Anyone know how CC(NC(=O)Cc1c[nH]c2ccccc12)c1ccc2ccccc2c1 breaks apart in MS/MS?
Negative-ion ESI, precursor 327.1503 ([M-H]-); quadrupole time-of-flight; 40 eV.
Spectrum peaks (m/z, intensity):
130.067 100
128.051 80
127.056 49
327.151 25
116.051 17
157.054 6
